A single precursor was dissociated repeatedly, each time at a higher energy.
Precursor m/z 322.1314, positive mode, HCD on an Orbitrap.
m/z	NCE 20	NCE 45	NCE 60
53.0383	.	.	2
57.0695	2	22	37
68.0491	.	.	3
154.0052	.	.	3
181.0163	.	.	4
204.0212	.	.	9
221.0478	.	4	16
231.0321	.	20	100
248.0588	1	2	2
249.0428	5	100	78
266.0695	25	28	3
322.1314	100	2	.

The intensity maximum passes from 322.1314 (C16H21ClN3O2+) at low energy to 231.0321 (C12H8ClN2O+) at high energy.
What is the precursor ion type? [M+H]+. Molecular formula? C16H20ClN3O2. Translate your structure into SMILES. CC(C)(C)NC(=O)C1CCN(c2nc3ccc(Cl)cc3o2)C1.
